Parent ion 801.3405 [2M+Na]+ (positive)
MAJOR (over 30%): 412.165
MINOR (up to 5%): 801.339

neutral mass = 389.1751
formula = C20H24FN3O4
instrument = Bruker timsTOF Pro 2
collision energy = 20/40/60 eV combined
ccs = 289.2
